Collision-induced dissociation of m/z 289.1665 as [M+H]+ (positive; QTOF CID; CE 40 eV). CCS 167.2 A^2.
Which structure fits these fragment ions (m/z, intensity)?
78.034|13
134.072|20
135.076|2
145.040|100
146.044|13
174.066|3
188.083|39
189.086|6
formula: C15H20N4O2
smiles: CCN(CC)C(=O)CN(C)c1cc(=O)n2ccccc2n1
